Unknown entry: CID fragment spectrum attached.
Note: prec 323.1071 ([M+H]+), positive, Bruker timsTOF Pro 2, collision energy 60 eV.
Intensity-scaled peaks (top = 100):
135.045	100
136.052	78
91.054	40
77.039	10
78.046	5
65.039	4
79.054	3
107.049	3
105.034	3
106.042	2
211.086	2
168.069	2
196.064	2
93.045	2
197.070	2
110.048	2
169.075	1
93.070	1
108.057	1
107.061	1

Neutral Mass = 322.0987
Precursor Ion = C15H19N2O4S+
Fragments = 136.052 C8H8O2+; 135.045 C8H7O2+; 91.054 C7H7+; 78.046 C6H6+; 77.039 C6H5+
Diagnostic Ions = 91.054 = benzyl/tropylium; 77.039 = phenyl
Formula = C15H18N2O4S
Rdbe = 8
Groups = sulfone, methoxy, benzene ring, pyridine
Smiles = COc1cccc(CNc2ccc(S(C)(=O)=O)nc2)c1OC
